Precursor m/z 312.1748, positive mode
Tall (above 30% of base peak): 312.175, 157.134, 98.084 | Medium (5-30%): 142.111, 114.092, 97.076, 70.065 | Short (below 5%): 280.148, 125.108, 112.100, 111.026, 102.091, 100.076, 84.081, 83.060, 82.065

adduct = [M+H]+
neutral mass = 311.1667
candidate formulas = C15H22F5N (+0.9 ppm), C15H25N3O2S (+2.5 ppm), C20H22FNO (-3.3 ppm), C16H26NO3P (+8.0 ppm), C12H21N7O3 (-9.8 ppm); 24 CHNOPSFCl formulas within 10 ppm
formula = C15H25N3O2S
precursor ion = C15H26N3O2S+
fragments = 157.134 C8H17N2O+, 142.111 C7H14N2O+, 125.108 C7H13N2+, 114.092 C6H12NO+, 98.084 C5H10N2+, 97.076 C5H9N2+, 82.065 C5H8N+, 70.065 C4H8N+
rdbe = 5
smiles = COCCN1CCN(CC(=O)NCCc2ccsc2)CC1
instrument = Bruker timsTOF Pro 2
collision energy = stepped 20/40/60 eV
ccs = 170.7
